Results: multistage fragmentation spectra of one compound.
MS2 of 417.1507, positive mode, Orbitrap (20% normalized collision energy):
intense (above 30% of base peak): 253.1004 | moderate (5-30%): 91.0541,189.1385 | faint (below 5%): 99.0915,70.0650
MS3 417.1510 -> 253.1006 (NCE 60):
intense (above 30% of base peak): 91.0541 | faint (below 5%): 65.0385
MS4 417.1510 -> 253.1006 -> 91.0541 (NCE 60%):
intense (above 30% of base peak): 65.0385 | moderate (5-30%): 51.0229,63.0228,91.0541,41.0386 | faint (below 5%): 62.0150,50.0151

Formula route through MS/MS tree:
C19H22FN6O2S+ -(C7H5FN4)-> C12H17N2O2S+ -(C5H10N2O2S)-> C7H7+
Adduct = [M+H]+
Formula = C19H21FN6O2S
Smiles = O=S(=O)(Cc1ccccc1)N1CCN(Cc2nnnn2-c2cccc(F)c2)CC1
